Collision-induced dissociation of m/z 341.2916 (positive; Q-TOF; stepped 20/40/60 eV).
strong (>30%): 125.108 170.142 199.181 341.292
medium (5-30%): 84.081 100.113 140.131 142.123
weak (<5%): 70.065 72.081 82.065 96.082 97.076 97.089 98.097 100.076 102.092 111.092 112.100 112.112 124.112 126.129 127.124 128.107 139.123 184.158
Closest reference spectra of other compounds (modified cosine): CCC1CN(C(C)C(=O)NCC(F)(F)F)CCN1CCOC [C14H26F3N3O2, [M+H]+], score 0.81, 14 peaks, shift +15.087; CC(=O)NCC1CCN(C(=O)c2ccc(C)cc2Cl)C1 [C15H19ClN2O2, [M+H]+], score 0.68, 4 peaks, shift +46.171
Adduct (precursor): [M+H]+
Elemental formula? C18H36N4O2
Formula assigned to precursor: C18H37N4O2+
Fragmentation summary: 199.181 C11H23N2O+, 170.142 C9H18N2O+, 142.123 C8H16NO+, 140.131 C8H16N2+, 125.108 C7H13N2+, 100.113 C6H14N+, 100.076 C5H10NO+, 84.081 C5H10N+
Please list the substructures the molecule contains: amide; alcohol; tertiary amine; piperazine
Structure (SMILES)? CCC1CN(C(C)C(=O)N2CCN(CC)CC2)CCN1CC(C)O
